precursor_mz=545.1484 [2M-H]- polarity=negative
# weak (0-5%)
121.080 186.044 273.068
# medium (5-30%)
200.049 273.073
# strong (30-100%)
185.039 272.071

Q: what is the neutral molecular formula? C10H15N3O4S. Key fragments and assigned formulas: 272.071 C10H14N3O4S-; 200.049 C7H10N3O2S-; 185.039 C7H9N2O2S-. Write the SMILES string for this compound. CC(NS(=O)(=O)c1cnn(CC2CC2)c1)C(=O)O. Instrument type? Bruker timsTOF Pro 2. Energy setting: 40 eV. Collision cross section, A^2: 212.7.
